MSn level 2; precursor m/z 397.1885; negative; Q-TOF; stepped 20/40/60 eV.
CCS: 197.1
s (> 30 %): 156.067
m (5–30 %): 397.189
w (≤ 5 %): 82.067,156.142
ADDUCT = [M-H]-
FORMULA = C21H26N4O4
RDBE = 11
SMILES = CC(C)c1nn(-c2ccccc2)cc1CNC(=O)N1CC2COCC2(C(=O)O)C1
